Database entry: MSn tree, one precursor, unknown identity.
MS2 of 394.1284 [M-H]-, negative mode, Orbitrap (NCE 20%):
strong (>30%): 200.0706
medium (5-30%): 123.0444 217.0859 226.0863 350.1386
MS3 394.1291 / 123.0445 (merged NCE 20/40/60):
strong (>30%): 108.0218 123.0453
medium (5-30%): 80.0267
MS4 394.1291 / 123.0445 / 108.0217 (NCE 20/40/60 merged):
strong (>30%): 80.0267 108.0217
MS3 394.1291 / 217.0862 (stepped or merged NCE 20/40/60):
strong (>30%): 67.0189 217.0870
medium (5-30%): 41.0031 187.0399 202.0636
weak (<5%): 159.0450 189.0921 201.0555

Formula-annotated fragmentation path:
C22H20NO6-, minus C9H7NO3 gives C13H13O3-
1. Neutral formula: C22H21NO6
2. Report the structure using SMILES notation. COc1ccc2c(C)c(CCC(=O)NC(C(=O)O)c3ccccc3)c(=O)oc2c1
3. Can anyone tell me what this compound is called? 2-[3-(7-METHOXY-4-METHYL-2-OXO-2H-CHROMEN-3-YL)PROPANAMIDO]-2-PHENYLACETIC ACID
